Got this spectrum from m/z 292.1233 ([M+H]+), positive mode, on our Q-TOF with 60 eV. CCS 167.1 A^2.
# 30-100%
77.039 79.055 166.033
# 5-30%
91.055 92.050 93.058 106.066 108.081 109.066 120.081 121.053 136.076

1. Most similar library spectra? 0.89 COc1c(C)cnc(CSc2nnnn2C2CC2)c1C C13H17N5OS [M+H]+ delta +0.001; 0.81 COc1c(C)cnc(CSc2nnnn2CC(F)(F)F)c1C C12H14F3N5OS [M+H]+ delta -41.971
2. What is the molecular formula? C13H17N5OS
3. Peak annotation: 166.033 C8H8NOS+, 136.076 C8H10NO+, 120.081 C8H10N+, 108.081 C7H10N+, 106.066 C7H8N+, 93.058 C6H7N+, 92.050 C6H6N+, 91.055 C7H7+
4. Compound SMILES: C=CCn1nnnc1SCc1ncc(C)c(OC)c1C
